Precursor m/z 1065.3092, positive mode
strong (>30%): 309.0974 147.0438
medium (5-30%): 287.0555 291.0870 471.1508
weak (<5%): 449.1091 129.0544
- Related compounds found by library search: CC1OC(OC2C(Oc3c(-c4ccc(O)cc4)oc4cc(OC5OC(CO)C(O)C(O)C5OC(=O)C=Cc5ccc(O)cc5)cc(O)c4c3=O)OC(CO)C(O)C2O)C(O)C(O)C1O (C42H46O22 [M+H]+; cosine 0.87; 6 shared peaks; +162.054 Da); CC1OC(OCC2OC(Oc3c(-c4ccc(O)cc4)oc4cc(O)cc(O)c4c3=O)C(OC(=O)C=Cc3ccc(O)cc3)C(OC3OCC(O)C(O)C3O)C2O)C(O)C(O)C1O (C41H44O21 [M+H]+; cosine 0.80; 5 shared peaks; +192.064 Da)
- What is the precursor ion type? [M+H]+
- Top-ranked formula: C48H56O27
- Interpreted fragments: 471.1508 C21H27O12+; 449.1091 C21H21O11+; 147.0438 C9H7O2+
- What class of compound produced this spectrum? Flavonoids / Flavonoid glycosides
- Identify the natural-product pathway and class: Shikimates and Phenylpropanoids; Flavonoids; Flavonols
- Predicted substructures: ester; phenol; alcohol; glycoside; benzene ring
- SMILES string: CC1OC(OC2C(Oc3c(-c4ccc(O)cc4)oc4cc(OC5OC(CO)C(O)C(OC6OC(CO)C(O)C(O)C6O)C5OC(=O)C=Cc5ccc(O)cc5)cc(O)c4c3=O)OC(CO)C(O)C2O)C(O)C(O)C1O
- Which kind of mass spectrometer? Orbitrap ID-X
- CE: NCE 15
